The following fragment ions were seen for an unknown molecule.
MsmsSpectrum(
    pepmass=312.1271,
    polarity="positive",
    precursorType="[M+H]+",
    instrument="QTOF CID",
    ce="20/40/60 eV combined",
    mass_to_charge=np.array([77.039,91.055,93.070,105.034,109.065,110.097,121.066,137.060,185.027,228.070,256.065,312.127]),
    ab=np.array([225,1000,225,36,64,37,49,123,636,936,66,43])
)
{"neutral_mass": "311.1191", "precursor_ion": "C15H22NO4S+", "fragments": "256.065 C11H14NO4S+; 228.070 C10H14NO3S+; 185.027 C8H9O3S+; 121.066 C8H9O+; 109.065 C7H9O+; 93.070 C7H9+; 91.055 C7H7+; 77.039 C6H5+", "diagnostic_ions": "77.039 = phenyl", "formula": "C15H21NO4S", "rdbe": "6", "groups": "methoxy, sulfonamide, benzene ring, morpholine", "smiles": "COc1ccc(C)cc1S(=O)(=O)N1CCOCC1C1CC1"}
